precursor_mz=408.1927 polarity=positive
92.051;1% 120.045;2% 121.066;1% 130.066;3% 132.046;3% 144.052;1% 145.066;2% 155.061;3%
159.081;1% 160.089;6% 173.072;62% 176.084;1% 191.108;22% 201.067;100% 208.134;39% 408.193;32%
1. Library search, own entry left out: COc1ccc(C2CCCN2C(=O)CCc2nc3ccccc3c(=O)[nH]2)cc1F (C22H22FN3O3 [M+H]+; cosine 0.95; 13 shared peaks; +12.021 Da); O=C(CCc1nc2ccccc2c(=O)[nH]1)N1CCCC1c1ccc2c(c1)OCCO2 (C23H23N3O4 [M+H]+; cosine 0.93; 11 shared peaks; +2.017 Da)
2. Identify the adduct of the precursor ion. [M+H]+
3. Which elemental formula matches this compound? C23H25N3O4
4. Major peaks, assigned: 208.134 C12H18NO2+, 201.067 C11H9N2O2+, 191.108 C12H15O2+, 173.072 C10H9N2O+, 130.066 C9H8N+
5. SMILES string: COc1ccc(C2CCCN2C(=O)CCc2nc(=O)c3ccccc3[nH]2)cc1OC
6. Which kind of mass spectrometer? Bruker timsTOF Pro 2
7. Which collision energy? stepped 20/40/60 eV
8. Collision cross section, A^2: 201.9
